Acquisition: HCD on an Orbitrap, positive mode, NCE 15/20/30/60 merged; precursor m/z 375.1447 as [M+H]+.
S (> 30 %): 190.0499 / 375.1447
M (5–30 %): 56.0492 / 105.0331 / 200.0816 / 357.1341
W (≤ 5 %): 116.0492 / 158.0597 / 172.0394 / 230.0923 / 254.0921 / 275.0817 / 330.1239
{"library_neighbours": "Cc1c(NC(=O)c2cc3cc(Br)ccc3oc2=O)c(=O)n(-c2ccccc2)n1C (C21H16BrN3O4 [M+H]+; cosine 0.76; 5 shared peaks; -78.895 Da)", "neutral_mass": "374.1379", "candidate_formulas": "C13H22N6O5S (+0.5 ppm), C21H18N4O3 (-1.2 ppm), C13H20ClFN8O2 (-2.0 ppm); 53 CHNOPSFCl formulas within 5 ppm", "formula": "C21H18N4O3", "precursor_ion": "C21H19N4O3+", "fragments": "357.1341 C21H17N4O2+; 200.0816 C11H10N3O+; 116.0492 C8H6N+", "smiles": "Cc1c(NC(=O)c2cc(-c3ccccc3)on2)c(=O)n(-c2ccccc2)n1C"}
